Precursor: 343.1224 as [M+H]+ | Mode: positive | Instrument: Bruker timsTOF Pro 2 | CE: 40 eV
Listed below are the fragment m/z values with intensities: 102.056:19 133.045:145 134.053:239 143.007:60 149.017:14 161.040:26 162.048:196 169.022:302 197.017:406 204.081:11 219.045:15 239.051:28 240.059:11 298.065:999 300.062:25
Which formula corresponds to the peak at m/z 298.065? C14H14ClFNO3+. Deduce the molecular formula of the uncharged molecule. C16H20ClFN2O3. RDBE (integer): 7. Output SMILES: CN(C)CCN(CC(=O)O)C(=O)C1CC1c1c(F)cccc1Cl.
